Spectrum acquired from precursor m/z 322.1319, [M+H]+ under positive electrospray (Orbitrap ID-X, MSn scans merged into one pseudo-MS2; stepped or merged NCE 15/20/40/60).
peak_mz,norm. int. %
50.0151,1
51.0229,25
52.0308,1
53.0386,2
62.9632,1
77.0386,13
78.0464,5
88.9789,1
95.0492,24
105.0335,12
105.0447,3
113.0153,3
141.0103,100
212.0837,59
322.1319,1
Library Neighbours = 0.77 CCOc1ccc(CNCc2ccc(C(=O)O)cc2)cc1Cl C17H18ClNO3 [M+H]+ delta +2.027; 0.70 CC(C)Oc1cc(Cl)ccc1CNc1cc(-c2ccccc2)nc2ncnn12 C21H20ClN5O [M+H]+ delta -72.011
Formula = C16H20ClN3O2
Fragments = 212.0837 C11H15ClNO+, 141.0103 C7H6ClO+, 51.0229 C4H3+
Diagnostic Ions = 77.0386 = phenyl
Smiles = CC(C)C(NCc1cccc(O)c1Cl)c1nc(C2CC2)no1
